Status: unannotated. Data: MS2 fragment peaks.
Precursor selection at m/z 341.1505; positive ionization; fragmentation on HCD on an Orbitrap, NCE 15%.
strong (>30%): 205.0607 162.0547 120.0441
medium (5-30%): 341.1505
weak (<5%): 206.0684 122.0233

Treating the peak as [M+H]+ leaves a neutral of 341.1505 - 1.0073 = 340.1432 Da.
How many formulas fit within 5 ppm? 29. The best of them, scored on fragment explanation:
C16H21FN2O5 -0.7 ppm, 100%
C12H20N8O2S +0.7 ppm, 98%
C19H20N2O4 +2.7 ppm, 100%
Candidate C19H20N2O4 preferred (+2.7 ppm, RDBE 11); candidates such as C16H21FN2O5 achieve the same coverage only with more heteroatom kinds.
Top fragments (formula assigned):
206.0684 C10H10N2O3+, loss of C9H11O
205.0607 C10H9N2O3+, loss of C9H12O
Identified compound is N-(5-methyl-3-isoxazolyl)-5-[(4-propylphenoxy)methyl]-2-furamide; C19H20N2O4; n1oc(C)cc1NC(=O)c1ccc(COc2ccc(CCC)cc2)o1
